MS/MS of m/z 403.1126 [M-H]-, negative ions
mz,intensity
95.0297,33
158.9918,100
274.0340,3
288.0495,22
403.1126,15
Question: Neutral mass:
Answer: 404.1206
Question: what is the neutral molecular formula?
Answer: C20H21FN2O4S
Question: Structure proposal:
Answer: COCCCNC(=O)Cn1cc(S(=O)(=O)c2ccc(F)cc2)c2ccccc21
Question: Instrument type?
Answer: Orbitrap ID-X
Question: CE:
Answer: merged NCE 20/30/60
